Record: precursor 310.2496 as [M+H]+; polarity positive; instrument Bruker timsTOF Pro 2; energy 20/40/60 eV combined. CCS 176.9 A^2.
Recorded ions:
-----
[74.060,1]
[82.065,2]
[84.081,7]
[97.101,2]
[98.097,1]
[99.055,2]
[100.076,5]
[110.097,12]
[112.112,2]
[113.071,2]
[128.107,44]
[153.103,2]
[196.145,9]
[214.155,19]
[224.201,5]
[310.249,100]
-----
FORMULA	C17H31N3O2
SMILES	O=C1NCCN1C1CCCN(CCOC2CCCCCC2)C1
